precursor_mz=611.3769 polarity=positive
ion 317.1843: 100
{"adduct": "[2M+Na]+", "formula": "C16H26N2O3", "fragments": "317.1843 C16H26N2NaO3+", "instrument": "Bruker timsTOF Pro 2", "collision_energy": "20/40/60 eV combined", "ccs": "253.6"}
